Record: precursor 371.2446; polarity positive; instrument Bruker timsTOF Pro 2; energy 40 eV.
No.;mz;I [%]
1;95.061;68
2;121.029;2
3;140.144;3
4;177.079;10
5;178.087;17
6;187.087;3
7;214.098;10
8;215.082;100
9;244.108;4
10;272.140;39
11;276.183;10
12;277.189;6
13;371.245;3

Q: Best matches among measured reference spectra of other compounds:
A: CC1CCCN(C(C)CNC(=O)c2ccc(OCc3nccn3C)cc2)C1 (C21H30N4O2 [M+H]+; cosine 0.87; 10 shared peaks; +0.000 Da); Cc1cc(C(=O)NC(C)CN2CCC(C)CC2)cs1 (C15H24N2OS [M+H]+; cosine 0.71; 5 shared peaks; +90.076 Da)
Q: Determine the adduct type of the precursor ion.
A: [M+H]+
Q: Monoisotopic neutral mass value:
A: 370.2369
Q: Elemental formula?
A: C21H30N4O2
Q: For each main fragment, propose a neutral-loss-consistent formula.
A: 277.189 C16H25N2O2+; 276.183 C16H24N2O2+; 272.140 C15H18N3O2+; 244.108 C13H14N3O2+; 215.082 C12H11N2O2+; 214.098 C12H12N3O+; 178.087 C10H12NO2+; 95.061 C5H7N2+
Q: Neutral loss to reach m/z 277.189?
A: C5H6N2
Q: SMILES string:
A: CC1CCCCN1CCCNC(=O)c1ccc(OCc2nccn2C)cc1
